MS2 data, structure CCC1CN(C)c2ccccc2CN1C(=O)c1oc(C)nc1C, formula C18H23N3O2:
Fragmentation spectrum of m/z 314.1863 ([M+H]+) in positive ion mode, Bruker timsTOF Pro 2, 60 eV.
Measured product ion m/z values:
above 30% of base peak at m/z 68.0496 [C4H6N+], 96.0445 [C5H6NO+], 144.0813 [C10H10N+], 145.0868, 158.0969 [C11H12N+].
5-30% at m/z 91.0543 [C7H7+], 105.0702 [C8H9+], 106.0650 [C7H8N+], 117.0573 [C8H7N+], 118.0654 [C8H8N+], 120.0812 [C8H10N+], 124.0396 [C6H6NO2+], 130.0659 [C9H8N+], 131.0734 [C9H9N+], 132.0811 [C9H10N+], 134.0966 [C9H12N+], 143.0731 [C10H9N+].
below 5% at m/z 77.0388 [C6H5+], 98.0606 [C5H8NO+], 131.0609 [C8H7N2+].
CCS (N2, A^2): 173.0
